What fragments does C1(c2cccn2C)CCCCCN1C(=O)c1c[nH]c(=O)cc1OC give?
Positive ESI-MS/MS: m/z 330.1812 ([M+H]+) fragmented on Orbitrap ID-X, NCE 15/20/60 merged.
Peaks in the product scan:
mass/charge: 60.0443,81.0697,92.9970,94.0650,98.0963,108.0443,108.0807,109.0283,120.0080,120.0807,122.0236,124.0392,152.0342,162.1277,249.1234,330.1812
intensity: 0.038,0.060,0.067,0.271,0.751,0.034,0.119,0.040,0.040,0.029,0.034,0.073,1.000,0.888,0.452,0.143
